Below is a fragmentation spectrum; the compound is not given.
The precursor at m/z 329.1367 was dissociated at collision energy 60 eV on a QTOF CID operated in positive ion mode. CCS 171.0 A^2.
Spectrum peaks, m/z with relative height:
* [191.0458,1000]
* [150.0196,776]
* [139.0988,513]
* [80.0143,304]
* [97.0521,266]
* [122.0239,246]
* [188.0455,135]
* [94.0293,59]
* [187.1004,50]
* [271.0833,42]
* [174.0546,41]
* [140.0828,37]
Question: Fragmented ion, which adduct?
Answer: [M+H]+
Question: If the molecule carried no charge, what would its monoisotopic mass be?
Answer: 328.1284
Question: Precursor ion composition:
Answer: C15H17N6O3+
Question: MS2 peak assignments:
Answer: 191.0458 C9H7N2O3+, 139.0988 C6H11N4+, 97.0521 C3H5N4+
Question: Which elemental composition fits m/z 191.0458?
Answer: C9H7N2O3+
Question: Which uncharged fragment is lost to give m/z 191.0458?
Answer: C6H10N4
Question: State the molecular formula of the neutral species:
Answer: C15H16N6O3
Question: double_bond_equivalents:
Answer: 11
Question: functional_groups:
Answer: amide, furan, pyrimidine
Question: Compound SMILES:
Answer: C1CCn2c(nnc2NC(=O)c2c(C)oc3ncn(C)c(=O)c23)C1
